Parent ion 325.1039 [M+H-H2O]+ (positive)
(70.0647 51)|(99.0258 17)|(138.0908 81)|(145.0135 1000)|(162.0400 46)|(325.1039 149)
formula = C15H22N2O3S2
fragments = 162.0400 C6H12NS2+, 145.0135 C6H9S2+, 138.0908 C8H12NO+, 70.0647 C4H8N+
smiles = CCOc1ccccc1NC(=O)NCC1(O)CSCCSC1
instrument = Orbitrap ID-X
collision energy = NCE 20%
